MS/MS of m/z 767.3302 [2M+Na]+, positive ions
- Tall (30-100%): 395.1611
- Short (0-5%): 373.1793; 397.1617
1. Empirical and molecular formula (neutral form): C17H28N2O5S
2. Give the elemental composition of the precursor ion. C34H56N4NaO10S2+
3. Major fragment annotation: 395.1611 C17H28N2NaO5S+
4. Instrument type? Bruker timsTOF Pro 2
5. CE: 40 eV
6. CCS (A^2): 257.6
